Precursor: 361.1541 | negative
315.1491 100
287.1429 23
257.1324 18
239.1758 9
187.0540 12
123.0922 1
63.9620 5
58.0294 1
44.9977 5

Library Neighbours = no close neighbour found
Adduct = [M+HCOO]-
Candidate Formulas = C13H24N4O3S (-3.2 ppm), C13H21FN4O4 (+3.8 ppm), C11H18F2N8O (-4.0 ppm), C13H21F5N2O (-4.8 ppm); 17 CHNOPSFCl formulas within 5 ppm
Formula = C13H24N4O3S
Fragments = 315.1491 C13H23N4O3S-; 63.9620 O2S-
Neutral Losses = CH2O2 (formic acid from the adduct) to 315.1491
Smiles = CCC(CC)C1CC(NS(=O)(=O)c2cn(C)nn2)CCO1
Instrument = Orbitrap ID-X
Collision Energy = NCE 20%
